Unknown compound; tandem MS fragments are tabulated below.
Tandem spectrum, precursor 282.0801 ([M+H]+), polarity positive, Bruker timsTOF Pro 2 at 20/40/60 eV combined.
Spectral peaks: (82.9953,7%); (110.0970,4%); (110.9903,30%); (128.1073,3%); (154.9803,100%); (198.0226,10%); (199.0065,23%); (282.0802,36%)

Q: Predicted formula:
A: C13H15NO4S
Q: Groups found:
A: carboxylic acid; amide; morpholine; thiophene
Q: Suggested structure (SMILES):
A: O=C(O)c1ccc(C(=O)N2CCOC3CCCC32)s1
Q: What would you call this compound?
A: 5-{octahydrocyclopenta[b][1,4]oxazine-4-carbonyl}thiophene-2-carboxylic acid
